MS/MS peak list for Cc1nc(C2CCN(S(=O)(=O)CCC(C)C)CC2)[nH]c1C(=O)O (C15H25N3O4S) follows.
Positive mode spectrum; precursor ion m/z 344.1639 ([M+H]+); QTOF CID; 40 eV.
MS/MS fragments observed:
strong (>30%): 163.111 190.098 [C10H12N3O+] 192.114 [C10H14N3O+] 194.129 [C10H16N3O+] 326.154 [C15H24N3O3S+]
medium (5-30%): 112.022 [C5H6NS+] 135.056 [C7H7N2O+] 164.082 [C8H10N3O+]
CCS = 183.2
